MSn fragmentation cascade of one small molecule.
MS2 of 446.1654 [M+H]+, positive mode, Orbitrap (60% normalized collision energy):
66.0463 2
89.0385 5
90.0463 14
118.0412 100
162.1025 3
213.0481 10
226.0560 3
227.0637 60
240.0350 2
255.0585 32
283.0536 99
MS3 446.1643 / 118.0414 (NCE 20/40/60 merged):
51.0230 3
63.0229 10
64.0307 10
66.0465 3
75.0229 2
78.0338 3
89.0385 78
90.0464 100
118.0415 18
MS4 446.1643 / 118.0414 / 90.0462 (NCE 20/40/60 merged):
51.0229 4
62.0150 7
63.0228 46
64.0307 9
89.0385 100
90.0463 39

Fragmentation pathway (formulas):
C24H24N5O2S+, minus C16H18N5OS gives C8H6O+, minus CO gives C7H6+
Question: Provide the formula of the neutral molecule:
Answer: C24H23N5O2S
Question: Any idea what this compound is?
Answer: 1-({4-[4-(PYRIDIN-2-YL)PIPERAZINE-1-CARBONYL]PHENYL}METHYL)-1H,2H,3H-PYRIDO[2,3-B][1,4]THIAZIN-2-ONE
Question: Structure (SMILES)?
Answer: c12ncccc1N(Cc1ccc(C(=O)N3CCN(c4ccccn4)CC3)cc1)C(=O)CS2
